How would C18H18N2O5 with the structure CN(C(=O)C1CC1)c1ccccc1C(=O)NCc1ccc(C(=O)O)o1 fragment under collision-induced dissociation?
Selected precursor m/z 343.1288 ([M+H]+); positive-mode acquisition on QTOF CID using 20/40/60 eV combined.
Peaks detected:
x:202.087 | intensity:100
x:134.061 | intensity:15
x:146.097 | intensity:11
x:174.092 | intensity:9
x:69.035 | intensity:5
x:106.067 | intensity:4
x:116.050 | intensity:4
x:91.055 | intensity:3
x:275.099 | intensity:3
x:160.075 | intensity:2
CCS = 171.3
